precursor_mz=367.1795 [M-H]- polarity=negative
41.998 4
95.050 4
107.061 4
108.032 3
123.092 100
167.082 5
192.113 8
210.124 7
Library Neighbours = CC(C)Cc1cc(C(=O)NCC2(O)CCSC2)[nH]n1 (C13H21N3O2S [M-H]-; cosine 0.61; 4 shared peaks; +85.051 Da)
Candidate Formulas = C11H29N8O2PS (-1.1 ppm), C18H21FN8 (-1.5 ppm), C13H30ClN6O2P (+3.1 ppm), C17H28N4O3S (-3.9 ppm); 26 CHNOPSFCl formulas within 5 ppm
Formula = C17H28N4O3S
Smiles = CN=S1(=O)CCC2(CC1)CN(C(=O)c1nc[nH]c1C(C)(C)C)CCO2
Instrument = Orbitrap ID-X
Collision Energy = NCE 60
